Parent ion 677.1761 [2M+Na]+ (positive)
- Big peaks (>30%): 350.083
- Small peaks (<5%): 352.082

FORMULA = C18H17NO3S
INSTRUMENT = Bruker timsTOF Pro 2
COLLISION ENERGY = 20 eV
CCS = 245.8
